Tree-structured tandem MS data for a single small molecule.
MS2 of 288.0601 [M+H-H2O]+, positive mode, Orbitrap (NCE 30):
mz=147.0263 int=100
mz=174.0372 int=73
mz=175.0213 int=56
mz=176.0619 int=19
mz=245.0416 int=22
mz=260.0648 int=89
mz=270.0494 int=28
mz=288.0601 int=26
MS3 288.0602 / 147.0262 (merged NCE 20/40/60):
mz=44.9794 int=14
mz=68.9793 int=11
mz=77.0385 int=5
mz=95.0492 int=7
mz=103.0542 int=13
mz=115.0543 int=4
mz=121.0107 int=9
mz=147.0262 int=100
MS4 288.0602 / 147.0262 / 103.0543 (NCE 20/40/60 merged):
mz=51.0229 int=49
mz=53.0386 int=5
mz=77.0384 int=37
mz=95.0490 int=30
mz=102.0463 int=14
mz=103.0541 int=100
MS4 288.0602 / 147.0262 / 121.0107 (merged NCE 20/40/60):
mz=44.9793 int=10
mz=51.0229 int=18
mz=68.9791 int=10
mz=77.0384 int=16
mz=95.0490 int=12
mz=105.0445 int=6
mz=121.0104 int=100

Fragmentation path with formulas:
C14H11FN3OS+, minus C5H4FN3O gives C9H7S+, minus CS gives C8H7+
C14H11FN3OS+, minus C5H4FN3O gives C9H7S+, minus C2H2 gives C7H5S+
Which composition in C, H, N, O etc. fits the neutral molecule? C14H12FN3O2S. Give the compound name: 2-[(5-fluoropyrimidin-2-yl)amino]-1-(furan-3-yl)-1-(thiophen-2-yl)ethan-1-ol. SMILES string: OC(CNc1ncc(F)cn1)(c1ccoc1)c1cccs1.
